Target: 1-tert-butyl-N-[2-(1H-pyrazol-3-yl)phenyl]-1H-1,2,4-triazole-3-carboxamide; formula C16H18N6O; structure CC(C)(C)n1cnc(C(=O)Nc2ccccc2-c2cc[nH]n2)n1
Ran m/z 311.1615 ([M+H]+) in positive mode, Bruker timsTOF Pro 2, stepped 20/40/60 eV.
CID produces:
116.050 / 5, 131.062 / 4, 141.046 / 6, 154.065 / 3, 155.061 / 9, 168.056 / 9, 182.072 / 15, 186.067 / 100, 237.089 / 52, 255.099 / 34, 293.151 / 4, 311.163 / 7
